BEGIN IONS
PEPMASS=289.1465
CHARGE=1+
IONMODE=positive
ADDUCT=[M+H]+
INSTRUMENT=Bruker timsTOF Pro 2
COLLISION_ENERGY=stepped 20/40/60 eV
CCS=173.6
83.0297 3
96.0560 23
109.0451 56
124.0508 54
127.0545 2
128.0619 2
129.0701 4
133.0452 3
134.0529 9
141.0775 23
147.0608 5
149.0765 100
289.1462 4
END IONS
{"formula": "C15H17FN4O", "smiles": "O=C(CCc1nnc[nH]1)NC1CCCc2ccc(F)cc21"}
